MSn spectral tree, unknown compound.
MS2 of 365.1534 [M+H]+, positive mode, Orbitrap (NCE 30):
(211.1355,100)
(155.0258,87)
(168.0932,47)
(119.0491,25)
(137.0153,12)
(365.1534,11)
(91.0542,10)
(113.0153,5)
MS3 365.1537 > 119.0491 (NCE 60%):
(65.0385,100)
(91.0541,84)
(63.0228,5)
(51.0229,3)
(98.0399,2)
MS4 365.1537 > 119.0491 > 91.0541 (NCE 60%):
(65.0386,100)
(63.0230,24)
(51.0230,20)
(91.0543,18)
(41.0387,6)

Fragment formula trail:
C18H23ClFN4O+ -(C10H16ClFN4)-> C8H7O+ -(CO)-> C7H7+
Determine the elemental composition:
C18H22ClFN4O
Deduced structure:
CCc1ncnc(N2CCN(C(CO)c3ccc(Cl)cc3)CC2)c1F
